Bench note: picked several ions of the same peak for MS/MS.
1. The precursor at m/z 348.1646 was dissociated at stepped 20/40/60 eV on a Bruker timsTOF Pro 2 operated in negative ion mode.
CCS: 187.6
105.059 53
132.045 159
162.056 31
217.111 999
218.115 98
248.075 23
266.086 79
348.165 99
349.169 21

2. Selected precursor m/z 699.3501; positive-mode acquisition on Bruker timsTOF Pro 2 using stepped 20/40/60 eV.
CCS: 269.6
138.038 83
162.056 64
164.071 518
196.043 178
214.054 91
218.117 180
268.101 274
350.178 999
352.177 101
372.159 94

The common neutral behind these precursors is 349.1719 from 348.1646 as [M-H]-, 349.1714 from 699.3501 as [2M+H]+.
Q: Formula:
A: C19H27NO3S
Q: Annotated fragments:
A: from the [M-H]- precursor, 266.086 C13H16NO3S-; 217.111 C13H15NO2-; 162.056 C9H8NO2-; 132.045 C8H6NO-; 105.059 C7H7N-
Q: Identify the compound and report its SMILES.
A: c1ccc(NC(=O)COCC2CC2)cc1CS(=O)C1CCCCC1
